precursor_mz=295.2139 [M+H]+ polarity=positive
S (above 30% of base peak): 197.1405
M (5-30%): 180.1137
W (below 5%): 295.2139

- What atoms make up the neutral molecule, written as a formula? C15H26N4O2
- Major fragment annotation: 197.1405 C9H17N4O+, 180.1137 C9H14N3O+
- SMILES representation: CC(C)CCn1ccc(NC(=O)NC2(C)CCOCC2)n1
- MS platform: Bruker timsTOF Pro 2
- Which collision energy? 20 eV
- Collision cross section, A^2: 178.7
